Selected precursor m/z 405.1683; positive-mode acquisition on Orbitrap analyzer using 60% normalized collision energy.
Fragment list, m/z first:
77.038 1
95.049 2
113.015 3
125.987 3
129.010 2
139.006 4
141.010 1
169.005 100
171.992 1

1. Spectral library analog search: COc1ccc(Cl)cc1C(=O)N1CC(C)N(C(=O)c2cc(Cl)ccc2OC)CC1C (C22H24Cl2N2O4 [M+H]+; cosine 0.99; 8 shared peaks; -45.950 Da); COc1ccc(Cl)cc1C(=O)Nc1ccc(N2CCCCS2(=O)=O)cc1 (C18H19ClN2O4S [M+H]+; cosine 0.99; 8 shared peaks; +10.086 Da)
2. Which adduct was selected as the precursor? [M+H]+
3. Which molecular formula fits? C20H25ClN4O3
4. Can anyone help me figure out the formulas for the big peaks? 169.005 C8H6ClO2+
5. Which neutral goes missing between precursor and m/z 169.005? C12H20N4O
6. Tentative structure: CCCOc1cc(N2CCN(C(=O)c3cc(Cl)ccc3OC)CC2)nc(C)n1
